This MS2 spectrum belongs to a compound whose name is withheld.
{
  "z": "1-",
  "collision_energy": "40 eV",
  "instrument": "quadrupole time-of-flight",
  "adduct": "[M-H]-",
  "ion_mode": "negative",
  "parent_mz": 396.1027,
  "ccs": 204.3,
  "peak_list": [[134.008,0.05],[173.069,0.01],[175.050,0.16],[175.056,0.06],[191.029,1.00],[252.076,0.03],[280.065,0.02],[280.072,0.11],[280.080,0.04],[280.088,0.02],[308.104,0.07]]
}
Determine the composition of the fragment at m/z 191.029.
C9H7N2OS-
Name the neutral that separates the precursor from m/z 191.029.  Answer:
C11H11NO3
Molecular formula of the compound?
C20H19N3O4S
Ring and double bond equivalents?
13
Groups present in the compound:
amide; thioether; benzene ring; pyrimidine
Connectivity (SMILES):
CC(Sc1nc2ccccc2c(=O)n1C)C(=O)Nc1ccc2c(c1)OCCO2
